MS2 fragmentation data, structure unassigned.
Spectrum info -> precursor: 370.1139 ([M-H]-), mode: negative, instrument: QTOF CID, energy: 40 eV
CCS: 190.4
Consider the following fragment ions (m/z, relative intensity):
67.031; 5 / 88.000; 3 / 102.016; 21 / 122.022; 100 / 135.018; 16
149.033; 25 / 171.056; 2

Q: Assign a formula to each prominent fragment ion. 149.033 C5H4F3N2-, 135.018 C4H2F3N2-, 67.031 C3H3N2-. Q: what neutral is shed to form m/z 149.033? C10H11N3O3. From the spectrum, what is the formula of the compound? C15H16F3N5O3. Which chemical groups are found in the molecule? carboxylic acid, amide, piperidine, pyrazole, trifluoromethyl. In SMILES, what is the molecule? Cn1ncc(C(F)(F)F)c1C(=O)N1CCC(n2cc(C(=O)O)cn2)CC1.
